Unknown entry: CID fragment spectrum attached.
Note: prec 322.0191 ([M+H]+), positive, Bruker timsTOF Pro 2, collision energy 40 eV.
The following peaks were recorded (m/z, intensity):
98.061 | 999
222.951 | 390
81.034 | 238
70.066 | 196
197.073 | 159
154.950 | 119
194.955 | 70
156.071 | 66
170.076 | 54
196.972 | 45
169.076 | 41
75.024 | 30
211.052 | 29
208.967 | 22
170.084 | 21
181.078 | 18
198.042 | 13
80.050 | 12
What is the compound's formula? C13H12BrN3O2. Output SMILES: c1cc(Br)ccc1-c1noc(C2CCC2C(N)=O)n1.
